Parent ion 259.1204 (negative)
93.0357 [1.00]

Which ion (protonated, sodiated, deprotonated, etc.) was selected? [M-H]-
Formula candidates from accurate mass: C13H16N4O2 (+1.3 ppm), C10H20ClF3N2 (+3.7 ppm), C12H20O6 (+6.5 ppm), C7H18F2N4O4 (-7.4 ppm); 11 CHNOPSFCl formulas within 10 ppm
What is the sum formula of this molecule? C13H16N4O2
Substructures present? amide; benzene ring
Output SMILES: Cc1nc(NC(=O)C(C)Oc2ccccc2)n(C)n1
Identify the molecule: N-(1,3-dimethyl-1H-1,2,4-triazol-5-yl)-2-phenoxypropanamide
MS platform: Bruker timsTOF Pro 2
Collision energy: 60 eV
Collision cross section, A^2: 163.5
